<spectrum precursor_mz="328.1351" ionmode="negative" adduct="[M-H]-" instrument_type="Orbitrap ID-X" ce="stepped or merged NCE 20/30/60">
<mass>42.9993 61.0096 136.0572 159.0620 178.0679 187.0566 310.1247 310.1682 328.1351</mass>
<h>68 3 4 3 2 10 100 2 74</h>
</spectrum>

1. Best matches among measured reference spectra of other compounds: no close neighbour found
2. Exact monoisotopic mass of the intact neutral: 329.1435
3. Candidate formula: C17H20BNO5
4. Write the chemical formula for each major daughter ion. 310.1247 C17H17BNO4-; 187.0566 C10H8BO3-; 136.0572 C6H7BNO2-; 42.9993 BO2-
5. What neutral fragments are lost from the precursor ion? H2O (water) to 310.1247
6. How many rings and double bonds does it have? 9
7. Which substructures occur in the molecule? amide, benzene ring, furan
8. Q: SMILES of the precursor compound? O=C(NC(Cc1coc2ccccc12)B(O)O)C1CC2CCC1O2
